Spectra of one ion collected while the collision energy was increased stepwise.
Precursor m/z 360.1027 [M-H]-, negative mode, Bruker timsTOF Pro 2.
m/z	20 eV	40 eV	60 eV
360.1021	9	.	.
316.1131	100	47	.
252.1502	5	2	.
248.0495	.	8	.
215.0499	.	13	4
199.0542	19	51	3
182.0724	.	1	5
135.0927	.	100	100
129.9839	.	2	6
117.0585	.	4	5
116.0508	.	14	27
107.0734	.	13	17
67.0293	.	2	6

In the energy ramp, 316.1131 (C16H18N3O2S-) starts as the base peak and 135.0927 (C8H11N2-) ends as it.
fragments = 316.1131 C16H18N3O2S-; 199.0542 C8H11N2O2S-; 135.0927 C8H11N2-; 116.0508 C8H6N-
formula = C17H19N3O4S
name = 1-[(1-cyclopentyl-1H-pyrazol-4-yl)sulfonyl]-2,3-dihydro-1H-indole-7-carboxylic acid
smiles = c1cc2c(c(C(=O)O)c1)N(S(=O)(=O)c1cnn(C3CCCC3)c1)CC2
